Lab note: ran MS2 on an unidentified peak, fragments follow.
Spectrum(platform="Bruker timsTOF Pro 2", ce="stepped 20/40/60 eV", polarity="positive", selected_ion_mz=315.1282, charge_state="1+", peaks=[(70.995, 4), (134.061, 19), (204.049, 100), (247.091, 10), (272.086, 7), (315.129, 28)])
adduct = [M+H]+
formula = C16H18N4OS
smiles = COc1cccc(-c2nc(CNCCn3cccn3)cs2)c1
